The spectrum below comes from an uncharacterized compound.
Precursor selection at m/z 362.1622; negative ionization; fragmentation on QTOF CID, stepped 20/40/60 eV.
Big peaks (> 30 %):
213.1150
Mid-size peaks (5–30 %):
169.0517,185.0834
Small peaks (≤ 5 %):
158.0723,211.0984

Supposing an [M-H]- ion, M works out to 362.1622 + 1.0073 = 363.1695 Da.
52 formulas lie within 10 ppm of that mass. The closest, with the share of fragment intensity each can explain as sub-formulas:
C20H21N5O2 -0.1 ppm, 100%
C20H29NOS2 +1.2 ppm, 100%
C15H22ClN9 +2.2 ppm, 100%
C19H25NO6 +3.5 ppm, 100%
C18H20F3N5 +6.6 ppm, 100%
Product-ion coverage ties C20H21N5O2 with C15H22ClN9; formula assigned as C20H21N5O2 (-0.1 ppm, RDBE 13).
Taking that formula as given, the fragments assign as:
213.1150 C12H13N4-, loss of C8H7NO2
185.0834 C10H9N4-, loss of C10H11NO2
169.0517 C9H5N4-, loss of C11H15NO2
Result: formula C20H21N5O2, SMILES COc1ccc(NC(=O)N2CCCC2c2nc(-c3ccccc3)n[nH]2)cc1
